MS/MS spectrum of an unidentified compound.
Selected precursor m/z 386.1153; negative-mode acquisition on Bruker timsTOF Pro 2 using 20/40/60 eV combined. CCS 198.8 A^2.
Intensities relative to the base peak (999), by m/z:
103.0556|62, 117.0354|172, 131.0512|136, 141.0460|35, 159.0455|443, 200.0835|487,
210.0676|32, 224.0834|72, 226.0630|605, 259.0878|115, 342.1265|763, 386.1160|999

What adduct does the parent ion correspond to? [M-H]-. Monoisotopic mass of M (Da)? 387.1219. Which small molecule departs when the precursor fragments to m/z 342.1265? CO2. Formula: C22H17N3O4. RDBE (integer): 16. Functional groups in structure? amide, benzene ring, pyrimidine. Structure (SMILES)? Cc1cc(=O)[nH]c(-c2cccc(NC(=O)c3c(C)c4ccccc4oc3=O)c2)n1.
